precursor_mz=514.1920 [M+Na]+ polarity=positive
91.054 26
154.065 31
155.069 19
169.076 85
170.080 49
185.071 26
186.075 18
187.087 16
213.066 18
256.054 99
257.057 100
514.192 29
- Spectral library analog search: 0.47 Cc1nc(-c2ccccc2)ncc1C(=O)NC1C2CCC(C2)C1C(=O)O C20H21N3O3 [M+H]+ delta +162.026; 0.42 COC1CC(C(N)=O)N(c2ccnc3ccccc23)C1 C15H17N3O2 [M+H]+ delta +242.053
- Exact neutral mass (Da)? 491.2016
- Possible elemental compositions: C20H29ClF3N7O2 (+0.9 ppm), C25H32Cl2FN5 (+1.8 ppm), C22H29N5O8 (+2.4 ppm), C23H28ClF2N7O (+3.2 ppm), C22H35ClF5NOS (-4.1 ppm); 126 CHNOPSFCl formulas within 5 ppm
- Give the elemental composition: C22H29N5O8
- Fragment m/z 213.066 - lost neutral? C10H20N3NaO6
- Structural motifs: ester; amide; carbamate; benzene ring
- Give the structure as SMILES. CCOC(=O)C=CC(=O)N(CC(N)=O)NC(=O)C(C)NC(=O)C(C)NC(=O)OCc1ccccc1
- Instrument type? Orbitrap ID-X
- Which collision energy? merged NCE 20/45/60
